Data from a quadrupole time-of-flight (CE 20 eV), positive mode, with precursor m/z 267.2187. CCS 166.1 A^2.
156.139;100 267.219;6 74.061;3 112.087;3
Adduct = [M+H]+
Formula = C14H26N4O
Rdbe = 4
Smiles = CC(C)n1ncnc1CN(CCO)C1CCCCC1
